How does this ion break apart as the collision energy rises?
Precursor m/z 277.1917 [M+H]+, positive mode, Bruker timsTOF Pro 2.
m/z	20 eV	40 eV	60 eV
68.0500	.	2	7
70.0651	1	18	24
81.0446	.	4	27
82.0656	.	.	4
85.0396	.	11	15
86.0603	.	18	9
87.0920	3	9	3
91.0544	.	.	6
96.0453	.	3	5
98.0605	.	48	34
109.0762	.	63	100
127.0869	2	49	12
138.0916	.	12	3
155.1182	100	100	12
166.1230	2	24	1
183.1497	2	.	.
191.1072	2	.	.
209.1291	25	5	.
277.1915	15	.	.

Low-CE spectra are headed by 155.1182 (C8H15N2O+); high-CE spectra are headed by 109.0762 (C6H9N2+).
- Main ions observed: 155.1182 C8H15N2O+; 138.0916 C8H12NO+; 127.0869 C6H11N2O+; 109.0762 C6H9N2+; 98.0605 C5H8NO+; 86.0603 C4H8NO+; 85.0396 C3H5N2O+; 81.0446 C4H5N2+
- Formula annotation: C16H24N2O2
- SMILES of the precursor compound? Cc1ccc(OCCCC(=O)N2CCC(N)C2)cc1C
